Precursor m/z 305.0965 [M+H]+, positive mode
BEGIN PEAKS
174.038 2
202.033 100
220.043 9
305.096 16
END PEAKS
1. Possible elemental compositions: C15H16N2O3S (+3.5 ppm), C7H21ClN6OS2 (-4.8 ppm), C14H18ClFO4 (+4.8 ppm), C8H19ClFN4O3P (+8.2 ppm), C7H15ClF2N6O3 (+9.9 ppm); 62 CHNOPSFCl formulas within 10 ppm
2. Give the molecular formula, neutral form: C15H16N2O3S
3. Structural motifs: carboxylic acid; amide; benzene ring; thiazole
4. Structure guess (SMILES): C(CCNC(=O)c1cccc(-c2nc(C)cs2)c1)C(=O)O
5. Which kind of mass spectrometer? Bruker timsTOF Pro 2
6. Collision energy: 20 eV
7. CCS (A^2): 166.8
